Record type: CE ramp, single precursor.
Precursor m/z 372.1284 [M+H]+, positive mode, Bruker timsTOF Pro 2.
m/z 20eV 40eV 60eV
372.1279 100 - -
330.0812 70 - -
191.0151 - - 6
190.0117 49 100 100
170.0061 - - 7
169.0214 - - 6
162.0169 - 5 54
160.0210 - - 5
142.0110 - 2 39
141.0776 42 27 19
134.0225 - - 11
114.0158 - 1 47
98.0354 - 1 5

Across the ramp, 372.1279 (C15H17F3N5O3+) is the base peak at the low end and 190.0117 (C7H3F3NO2+) at the high end.
{"fragments": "330.0812 C12H11F3N5O3+; 190.0117 C7H3F3NO2+; 162.0169 C6H3F3NO+; 141.0776 C5H9N4O+", "formula": "C15H16F3N5O3", "smiles": "C1c2n[nH]c(=O)n2CCN1C(=O)c1ccc(C(F)(F)F)nc1OC(C)C"}
